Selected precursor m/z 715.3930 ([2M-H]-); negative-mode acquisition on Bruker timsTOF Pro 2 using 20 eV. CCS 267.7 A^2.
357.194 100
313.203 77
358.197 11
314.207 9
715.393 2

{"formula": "C19H26N4O3", "rdbe": "9", "smiles": "C1(C(=O)O)(C(=O)N2CC(c3nc(C(C)C)n[nH]3)C(C3CC3)C2)CC=CC1"}
